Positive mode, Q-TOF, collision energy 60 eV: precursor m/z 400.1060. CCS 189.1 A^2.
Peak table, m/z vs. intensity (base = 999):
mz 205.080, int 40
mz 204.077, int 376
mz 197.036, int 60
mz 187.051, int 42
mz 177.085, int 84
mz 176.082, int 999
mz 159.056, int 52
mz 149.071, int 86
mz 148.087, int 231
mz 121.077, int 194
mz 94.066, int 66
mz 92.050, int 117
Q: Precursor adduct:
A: [M+H]+
Q: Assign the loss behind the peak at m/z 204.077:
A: C6H7F3N2S
Q: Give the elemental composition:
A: C16H16F3N5O2S
Q: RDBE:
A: 10
Q: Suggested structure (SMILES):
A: Cc1csc(N(CC(F)(F)F)C(=O)Cc2c(C)nc3cc(=O)[nH]n3c2C)n1
